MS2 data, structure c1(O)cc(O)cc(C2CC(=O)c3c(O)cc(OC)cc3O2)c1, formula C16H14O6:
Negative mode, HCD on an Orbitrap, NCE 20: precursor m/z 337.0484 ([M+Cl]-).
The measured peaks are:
# mz	Abundance	Ion
135.045	0.07	C8H7O2-
165.019	0.15	C8H5O4-
269.045	0.11	C15H9O5-
301.071	1.00	C16H13O6-
